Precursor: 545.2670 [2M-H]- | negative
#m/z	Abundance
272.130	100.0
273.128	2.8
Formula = C16H19NO3
Rdbe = 8
Instrument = Bruker timsTOF Pro 2
Collision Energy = 20 eV
Ccs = 232.7
